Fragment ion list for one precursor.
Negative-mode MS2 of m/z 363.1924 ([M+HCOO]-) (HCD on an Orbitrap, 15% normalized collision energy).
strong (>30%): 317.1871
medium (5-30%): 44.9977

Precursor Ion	C19H27N2O5-
Neutral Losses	CH2O2 (formic acid from the adduct) to 317.1871
Formula	C18H26N2O3
Groups	phenol, urea, benzene ring, pyrrolidine
Smiles	N1(C(=O)NCCc2cc(C)c(O)c(C)c2)CCC2(CCOC2)C1
